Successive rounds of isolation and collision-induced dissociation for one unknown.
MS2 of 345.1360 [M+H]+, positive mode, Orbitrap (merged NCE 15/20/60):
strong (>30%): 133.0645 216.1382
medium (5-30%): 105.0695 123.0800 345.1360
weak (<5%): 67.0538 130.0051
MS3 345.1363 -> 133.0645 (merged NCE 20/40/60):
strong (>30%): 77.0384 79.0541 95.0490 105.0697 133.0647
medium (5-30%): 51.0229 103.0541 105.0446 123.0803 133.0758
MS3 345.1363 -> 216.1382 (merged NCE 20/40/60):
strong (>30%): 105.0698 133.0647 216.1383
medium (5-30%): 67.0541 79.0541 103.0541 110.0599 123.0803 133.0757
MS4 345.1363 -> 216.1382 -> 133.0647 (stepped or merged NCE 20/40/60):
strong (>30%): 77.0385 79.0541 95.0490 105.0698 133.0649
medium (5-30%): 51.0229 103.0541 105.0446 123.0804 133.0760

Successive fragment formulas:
C19H22ClN2O2+ -(C10H13ClN2O)-> C9H9O+
C19H22ClN2O2+ -(C5H4ClNO)-> C14H18NO+ -(C5H9N)-> C9H9O+
FORMULA: C19H21ClN2O2
SMILES: Cc1ccc(C(=O)N2CCC(Oc3ncccc3Cl)CC2)cc1C
